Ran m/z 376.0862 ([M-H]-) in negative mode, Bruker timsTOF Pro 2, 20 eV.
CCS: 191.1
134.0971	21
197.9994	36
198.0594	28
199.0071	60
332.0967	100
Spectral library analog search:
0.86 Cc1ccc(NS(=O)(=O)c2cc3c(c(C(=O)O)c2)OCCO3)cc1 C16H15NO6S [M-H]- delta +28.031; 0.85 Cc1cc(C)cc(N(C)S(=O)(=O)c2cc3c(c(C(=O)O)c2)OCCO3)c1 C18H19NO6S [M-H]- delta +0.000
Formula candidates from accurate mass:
C18H19NO6S (+0.4 ppm), C11H22ClF2N5OS2 (+3.3 ppm), C17H9F2N9 (-3.8 ppm); 130 CHNOPSFCl formulas within 10 ppm
Predicted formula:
C18H19NO6S
Assign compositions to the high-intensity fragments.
332.0967 C17H18NO4S-; 199.0071 C8H7O4S-; 197.9994 C8H6O4S-
What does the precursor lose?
CO2 (carbon dioxide) to 332.0967
Can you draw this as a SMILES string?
Cc1ccc(N(C)S(=O)(=O)c2cc3c(c(C(=O)O)c2)OCCO3)c(C)c1
Which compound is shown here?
7-[(2,4-dimethylphenyl)(methyl)sulfamoyl]-2,3-dihydro-1,4-benzodioxine-5-carboxylic acid
